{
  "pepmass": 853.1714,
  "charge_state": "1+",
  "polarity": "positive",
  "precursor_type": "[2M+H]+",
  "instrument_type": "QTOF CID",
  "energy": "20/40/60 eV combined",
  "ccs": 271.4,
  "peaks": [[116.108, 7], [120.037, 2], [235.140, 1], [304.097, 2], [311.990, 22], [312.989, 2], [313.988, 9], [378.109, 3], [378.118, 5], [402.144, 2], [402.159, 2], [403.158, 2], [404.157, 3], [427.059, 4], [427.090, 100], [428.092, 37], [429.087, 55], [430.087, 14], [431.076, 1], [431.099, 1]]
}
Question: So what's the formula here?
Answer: C19H20ClFN2O4S
Question: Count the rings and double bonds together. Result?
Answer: 10
Question: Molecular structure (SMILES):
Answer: N(c1ccc(C(=O)N2CCC(CO)CC2)cc1)S(=O)(=O)c1cc(F)ccc1Cl
Question: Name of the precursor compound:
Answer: 2-chloro-5-fluoro-N-{4-[4-(hydroxymethyl)piperidine-1-carbonyl]phenyl}benzene-1-sulfonamide
